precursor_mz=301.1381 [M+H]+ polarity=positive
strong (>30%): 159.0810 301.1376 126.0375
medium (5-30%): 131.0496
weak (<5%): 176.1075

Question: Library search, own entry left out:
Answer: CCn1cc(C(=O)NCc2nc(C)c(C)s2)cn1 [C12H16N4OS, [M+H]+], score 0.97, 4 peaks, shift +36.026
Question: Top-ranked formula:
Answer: C17H20N2OS
Question: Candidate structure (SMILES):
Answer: Cc1nc(CNC(=O)c2ccc(C3CCC3)cc2)sc1C
Question: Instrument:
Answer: Bruker timsTOF Pro 2
Question: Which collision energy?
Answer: 20 eV
